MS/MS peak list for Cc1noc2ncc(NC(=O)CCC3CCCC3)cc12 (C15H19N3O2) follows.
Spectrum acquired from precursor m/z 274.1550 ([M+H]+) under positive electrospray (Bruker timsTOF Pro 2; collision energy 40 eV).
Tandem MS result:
over 30%: 150.067 [C7H8N3O+] / 109.040 / 81.045
5 to 30%: 122.072 [C6H8N3+] / 95.061 / 79.055 [C6H7+] / 93.045 [C5H5N2+] / 274.156 [C15H20N3O2+]
CCS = 174.7
